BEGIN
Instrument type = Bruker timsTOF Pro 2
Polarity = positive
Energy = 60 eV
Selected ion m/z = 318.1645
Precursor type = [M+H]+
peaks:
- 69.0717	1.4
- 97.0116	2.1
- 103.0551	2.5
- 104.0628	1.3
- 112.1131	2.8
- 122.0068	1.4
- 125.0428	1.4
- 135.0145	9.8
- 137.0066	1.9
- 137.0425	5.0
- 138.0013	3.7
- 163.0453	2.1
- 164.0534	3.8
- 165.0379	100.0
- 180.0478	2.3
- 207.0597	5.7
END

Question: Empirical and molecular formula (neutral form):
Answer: C17H23N3OS
Question: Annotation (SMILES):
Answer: CC(C1CC1)N(C)Cc1nnc(-c2cc3c(s2)CCCC3)o1
